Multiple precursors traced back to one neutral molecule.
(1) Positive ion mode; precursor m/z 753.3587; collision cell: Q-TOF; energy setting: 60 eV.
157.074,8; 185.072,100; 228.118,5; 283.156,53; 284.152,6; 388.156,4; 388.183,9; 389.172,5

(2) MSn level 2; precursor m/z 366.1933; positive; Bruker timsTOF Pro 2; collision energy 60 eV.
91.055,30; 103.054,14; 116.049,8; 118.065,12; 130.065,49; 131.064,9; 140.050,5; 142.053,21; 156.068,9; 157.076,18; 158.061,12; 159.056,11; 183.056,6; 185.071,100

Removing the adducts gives 365.1847 from 753.3587 as [2M+Na]+, 365.1860 from 366.1933 as [M+H]+.
1. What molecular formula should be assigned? C20H23N5O2
2. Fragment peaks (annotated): from the [2M+Na]+ precursor, 283.156 C16H19N4O+, 185.072 C11H9N2O+, 157.074 C8H10N2Na+
3. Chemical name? 1-[(5-methyl-1,2-oxazol-3-yl)methyl]-4-[1-(2-methylphenyl)-1H-pyrazole-4-carbonyl]piperazine
4. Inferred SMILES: Cc1cc(CN2CCN(C(=O)c3cnn(-c4ccccc4C)c3)CC2)no1
